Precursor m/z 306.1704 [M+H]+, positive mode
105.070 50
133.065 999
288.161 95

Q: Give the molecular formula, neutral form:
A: C17H23NO4
Q: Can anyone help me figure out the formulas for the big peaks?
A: 288.161 C17H22NO3+; 133.065 C9H9O+; 105.070 C8H9+
Q: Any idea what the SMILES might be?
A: Cc1ccc(C)c(C(=O)NCC(C(=O)O)C2CCOCC2)c1
Q: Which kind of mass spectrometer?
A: Bruker timsTOF Pro 2
Q: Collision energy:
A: 20 eV
Q: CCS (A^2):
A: 174.4
